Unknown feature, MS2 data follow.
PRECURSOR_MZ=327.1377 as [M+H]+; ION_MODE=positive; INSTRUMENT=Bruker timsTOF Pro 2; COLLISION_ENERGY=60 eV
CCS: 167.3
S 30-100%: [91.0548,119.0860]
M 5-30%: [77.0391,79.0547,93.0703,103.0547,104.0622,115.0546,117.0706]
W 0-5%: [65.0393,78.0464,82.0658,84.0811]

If [M+H]+ is correct, the neutral compound is 327.1377 - 1.0073 = 326.1304 Da.
53 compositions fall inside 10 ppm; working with C15H22N2O4S (+1.2 ppm; RDBE 6).
MS2 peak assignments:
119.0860 C9H11+, loss of C6H12N2O4S
117.0706 C9H9+, loss of C6H14N2O4S
104.0622 C8H8+, loss of C7H15N2O4S
91.0548 C7H7+, loss of C8H16N2O4S; benzyl/tropylium
77.0391 C6H5+, loss of C9H18N2O4S; phenyl
These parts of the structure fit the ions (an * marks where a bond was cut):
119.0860 *Cc1cc(C)cc(C)c1
117.0706 *Cc1cc(C)cc(C)c1
104.0622 *c1cc(C)cc(C)c1
Annotated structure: 1-{[(3,5-dimethylphenyl)methyl]sulfamoyl}piperidine-4-carboxylic acid (C15H22N2O4S), Cc1cc(C)cc(CNS(=O)(=O)N2CCC(C(=O)O)CC2)c1
